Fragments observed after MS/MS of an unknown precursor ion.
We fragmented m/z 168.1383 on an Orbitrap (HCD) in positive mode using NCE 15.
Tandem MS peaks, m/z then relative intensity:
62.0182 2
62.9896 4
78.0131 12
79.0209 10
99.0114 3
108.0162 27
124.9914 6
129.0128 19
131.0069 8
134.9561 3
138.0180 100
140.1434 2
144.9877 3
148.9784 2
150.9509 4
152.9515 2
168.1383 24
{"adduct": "[M+H-H2O]+", "formula": "C10H19NO2", "rdbe": "2", "groups": "carboxylic acid; tertiary amine; piperidine", "smiles": "CC(C)CN1CCCC(C(=O)O)C1"}
